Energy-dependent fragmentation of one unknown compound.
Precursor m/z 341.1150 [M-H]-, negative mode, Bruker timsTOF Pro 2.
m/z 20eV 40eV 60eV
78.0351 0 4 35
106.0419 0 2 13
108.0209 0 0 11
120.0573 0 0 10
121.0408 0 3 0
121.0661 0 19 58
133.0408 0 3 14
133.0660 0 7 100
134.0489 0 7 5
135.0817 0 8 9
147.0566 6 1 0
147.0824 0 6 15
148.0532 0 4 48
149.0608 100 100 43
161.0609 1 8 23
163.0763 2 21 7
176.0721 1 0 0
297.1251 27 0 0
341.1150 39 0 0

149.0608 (C9H9O2-) dominates at low energy and 133.0660 (C9H9O-) at high energy.
Give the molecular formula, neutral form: C18H18N2O5. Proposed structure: CC(C)(CNC(=O)c1cccc(C(=O)O)n1)c1ccc2c(c1)OCO2. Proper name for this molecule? 6-{[2-(1,3-dioxaindan-5-yl)-2-methylpropyl]carbamoyl}pyridine-2-carboxylic acid.
